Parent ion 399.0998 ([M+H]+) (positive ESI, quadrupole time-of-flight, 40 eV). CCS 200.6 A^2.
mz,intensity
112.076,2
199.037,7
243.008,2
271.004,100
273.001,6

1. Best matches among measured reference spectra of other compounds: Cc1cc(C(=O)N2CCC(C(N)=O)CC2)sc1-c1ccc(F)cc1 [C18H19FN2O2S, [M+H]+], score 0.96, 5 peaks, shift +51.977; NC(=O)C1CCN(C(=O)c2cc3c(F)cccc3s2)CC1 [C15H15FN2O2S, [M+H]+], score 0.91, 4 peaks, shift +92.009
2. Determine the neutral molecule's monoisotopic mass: 398.0912
3. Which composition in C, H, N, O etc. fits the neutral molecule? C18H17F3N2O3S
4. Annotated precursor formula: C18H18F3N2O3S+
5. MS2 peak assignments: 271.004 C12H6F3O2S+
6. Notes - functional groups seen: amide, lactam, benzene ring, thiophene, trifluoromethyl
7. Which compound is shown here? N-[(2-methyl-5-oxopyrrolidin-2-yl)methyl]-5-[4-(trifluoromethoxy)phenyl]thiophene-2-carboxamide
8. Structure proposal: CC1(CNC(=O)c2ccc(-c3ccc(OC(F)(F)F)cc3)s2)CCC(=O)N1
